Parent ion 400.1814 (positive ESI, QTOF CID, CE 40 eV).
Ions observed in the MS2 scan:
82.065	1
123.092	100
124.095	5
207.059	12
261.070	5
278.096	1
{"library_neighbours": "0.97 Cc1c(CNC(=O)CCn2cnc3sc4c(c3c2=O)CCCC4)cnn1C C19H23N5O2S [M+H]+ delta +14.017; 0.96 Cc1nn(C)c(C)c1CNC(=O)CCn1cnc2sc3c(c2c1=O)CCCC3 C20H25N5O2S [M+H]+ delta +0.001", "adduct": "[M+H]+", "candidate_formulas": "C11H25F4N5O6 (+0.1 ppm), C15H20F3N9O (-0.4 ppm), C20H25N5O2S (+3.1 ppm), C13H27F5N3O3P (+7.8 ppm); 94 CHNOPSFCl formulas within 10 ppm", "formula": "C20H25N5O2S", "precursor_ion": "C20H26N5O2S+", "fragments": "261.070 C13H13N2O2S+, 207.059 C10H11N2OS+, 123.092 C7H11N2+", "smiles": "Cc1nn(C)cc1C(C)NC(=O)CCn1cnc2sc3c(c2c1=O)CCCC3"}
